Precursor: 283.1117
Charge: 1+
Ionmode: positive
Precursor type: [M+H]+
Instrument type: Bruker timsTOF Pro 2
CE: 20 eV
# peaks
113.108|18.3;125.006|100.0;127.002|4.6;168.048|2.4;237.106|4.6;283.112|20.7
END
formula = C13H18N2O3S
smiles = c1cc(C)sc1C(=O)N1CCN(C(C)C(=O)O)CC1
